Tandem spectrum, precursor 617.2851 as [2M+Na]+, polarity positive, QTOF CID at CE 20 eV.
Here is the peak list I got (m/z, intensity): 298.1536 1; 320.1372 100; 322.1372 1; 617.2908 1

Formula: C17H19N3O2
Fragments: 320.1372 C17H19N3NaO2+
Rdbe: 10
